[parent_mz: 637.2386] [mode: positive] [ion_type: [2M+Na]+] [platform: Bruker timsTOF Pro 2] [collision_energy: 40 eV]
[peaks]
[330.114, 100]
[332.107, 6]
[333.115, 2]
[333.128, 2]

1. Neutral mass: 307.1242
2. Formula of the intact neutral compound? C16H21NO3S
3. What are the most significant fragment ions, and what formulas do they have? 330.114 C16H21NNaO3S+
